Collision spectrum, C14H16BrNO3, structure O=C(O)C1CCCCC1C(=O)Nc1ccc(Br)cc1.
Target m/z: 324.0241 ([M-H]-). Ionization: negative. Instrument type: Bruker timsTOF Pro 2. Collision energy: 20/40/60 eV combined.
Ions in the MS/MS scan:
78.9193 / 690 = Br-; 109.0659 / 116 = C7H9O-; 153.0556 / 789 = C8H9O3-; 169.9608 / 738 = C6H5BrN-; 278.0196 / 111 = C13H13BrNO-; 280.0350 / 340 = C13H15BrNO-; 306.0147 / 242 = C14H13BrNO2-; 324.0255 / 999 = C14H15BrNO3-
Ion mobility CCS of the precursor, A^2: 243.2
